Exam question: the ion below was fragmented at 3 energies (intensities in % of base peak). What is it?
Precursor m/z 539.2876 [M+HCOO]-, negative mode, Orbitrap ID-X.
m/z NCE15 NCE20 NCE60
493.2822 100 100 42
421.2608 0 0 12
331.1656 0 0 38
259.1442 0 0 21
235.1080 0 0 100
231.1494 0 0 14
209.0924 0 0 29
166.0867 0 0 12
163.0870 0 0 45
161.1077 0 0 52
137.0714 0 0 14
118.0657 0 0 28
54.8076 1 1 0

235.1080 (C12H15N2O3-) becomes the base peak at high energy, while 493.2822 (C28H37N4O4-) holds that role at low energy.
Formula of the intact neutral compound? C28H38N4O4. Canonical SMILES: CCOC(=O)c1c(C)[nH]c(C(=O)N2CCC(C(C)C(=O)N3CCN(c4ccccc4)CC3)CC2)c1C.
